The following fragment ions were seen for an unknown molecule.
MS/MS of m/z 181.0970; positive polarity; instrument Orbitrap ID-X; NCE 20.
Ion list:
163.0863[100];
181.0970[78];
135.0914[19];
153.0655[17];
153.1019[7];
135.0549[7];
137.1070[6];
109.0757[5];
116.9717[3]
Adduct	[M+H]+
Neutral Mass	180.0899
Precursor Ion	C9H13N2O2+
Fragments	163.0863 C9H11N2O+, 153.1019 C8H13N2O+, 153.0655 C7H9N2O2+, 135.0914 C8H11N2+, 135.0549 C7H7N2O+
Neutral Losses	H2O (water) to 163.0863, CO (carbon monoxide) to 153.1019, C2H4 (ethylene) to 153.0655, CH2O2 (formic acid (or H2O + CO)) to 135.0914
Formula	C9H12N2O2
Smiles	CCn1cc(C(=O)O)c(C2CC2)n1
